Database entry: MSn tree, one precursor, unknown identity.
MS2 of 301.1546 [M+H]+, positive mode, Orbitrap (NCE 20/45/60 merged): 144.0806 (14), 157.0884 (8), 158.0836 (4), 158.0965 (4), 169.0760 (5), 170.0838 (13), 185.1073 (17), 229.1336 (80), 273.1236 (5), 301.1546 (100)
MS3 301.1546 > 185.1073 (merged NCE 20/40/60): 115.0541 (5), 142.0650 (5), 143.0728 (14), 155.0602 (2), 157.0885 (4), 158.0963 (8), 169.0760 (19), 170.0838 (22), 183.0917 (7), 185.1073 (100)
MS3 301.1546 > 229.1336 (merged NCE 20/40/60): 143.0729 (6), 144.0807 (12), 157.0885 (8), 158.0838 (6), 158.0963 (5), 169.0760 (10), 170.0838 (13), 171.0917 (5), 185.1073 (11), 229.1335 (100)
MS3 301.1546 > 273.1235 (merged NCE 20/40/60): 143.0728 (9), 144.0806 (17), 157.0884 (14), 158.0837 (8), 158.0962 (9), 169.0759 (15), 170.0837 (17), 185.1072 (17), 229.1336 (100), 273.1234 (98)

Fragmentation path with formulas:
C17H21N2O3+ -(C5H8O3)-> C12H13N2+
C17H21N2O3+ -(C3H4O2)-> C14H17N2O+
C17H21N2O3+ -(C2H4)-> C15H17N2O3+
Write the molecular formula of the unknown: C17H20N2O3
Identify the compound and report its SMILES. CCOC(=O)c1cnc2ccc(C)cc2c1N1CCOCC1
